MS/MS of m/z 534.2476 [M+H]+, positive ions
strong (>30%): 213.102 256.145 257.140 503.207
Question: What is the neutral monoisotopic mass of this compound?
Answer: 533.2402
Question: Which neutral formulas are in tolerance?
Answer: C30H30F3N5O (+0.1 ppm), C18H40ClN7O7S (+0.9 ppm), C30H38F3NS2 (+1.0 ppm), C16H33F6N7O6 (+1.3 ppm), C23H42ClF2NO6S (+2.6 ppm); 135 CHNOPSFCl formulas within 5 ppm
Question: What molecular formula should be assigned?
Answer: C30H30F3N5O
Question: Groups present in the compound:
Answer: amide; secondary amine; aniline nitrogen; benzene ring; piperazine; pyrazole; trifluoromethyl
Question: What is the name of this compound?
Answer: ILK-IN-2
Question: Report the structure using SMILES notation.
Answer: CNC(=O)CCc1cc(-c2ccc(-c3ccc(C(F)(F)F)cc3)cc2)nn1-c1ccc(N2CCNCC2)cc1
Question: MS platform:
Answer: Orbitrap ID-X
Question: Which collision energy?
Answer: NCE 45
